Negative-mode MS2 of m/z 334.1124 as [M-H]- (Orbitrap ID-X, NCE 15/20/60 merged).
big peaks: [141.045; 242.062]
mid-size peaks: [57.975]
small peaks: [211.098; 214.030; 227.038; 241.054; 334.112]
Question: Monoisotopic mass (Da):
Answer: 335.1205
Question: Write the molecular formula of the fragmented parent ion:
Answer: C18H16N5S-
Question: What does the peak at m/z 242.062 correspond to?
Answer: C12H10N4S-
Question: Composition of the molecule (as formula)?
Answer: C18H17N5S
Question: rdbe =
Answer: 13
Question: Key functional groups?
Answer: thioether; benzene ring; pyridine; indole
Question: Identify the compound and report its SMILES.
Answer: CCn1c(SCc2cccnc2)nnc1-c1c[nH]c2ccccc12
